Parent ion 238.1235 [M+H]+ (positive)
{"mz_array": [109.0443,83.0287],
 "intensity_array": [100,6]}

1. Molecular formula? C13H16FNO2
2. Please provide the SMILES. O=C(O)C1CCCCN1Cc1ccc(F)cc1
3. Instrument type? Orbitrap ID-X
4. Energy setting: NCE 60%
